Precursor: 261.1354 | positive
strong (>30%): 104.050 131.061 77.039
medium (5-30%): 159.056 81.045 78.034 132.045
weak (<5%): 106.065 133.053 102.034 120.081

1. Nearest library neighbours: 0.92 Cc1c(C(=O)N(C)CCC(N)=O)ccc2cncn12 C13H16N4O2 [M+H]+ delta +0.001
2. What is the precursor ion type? [M+H]+
3. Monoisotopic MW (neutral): 260.1273
4. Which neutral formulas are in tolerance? C8H19F3N4S (-0.5 ppm), C13H16N4O2 (+3.1 ppm), C11H21N2O3P (-3.3 ppm), C13H24OS2 (+4.9 ppm), C10H20N4O2S (-9.9 ppm); 12 CHNOPSFCl formulas within 10 ppm
5. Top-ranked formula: C13H16N4O2
6. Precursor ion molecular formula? C13H17N4O2+
7. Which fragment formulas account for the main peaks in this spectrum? 159.056 C9H7N2O+, 131.061 C8H7N2+, 81.045 C4H5N2+
8. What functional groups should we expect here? amide, pyridine, imidazole
9. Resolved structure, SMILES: CNC(=O)C(C)NC(=O)c1ccc2cncn2c1C
10. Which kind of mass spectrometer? Bruker timsTOF Pro 2
11. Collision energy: 60 eV
12. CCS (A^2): 166.7
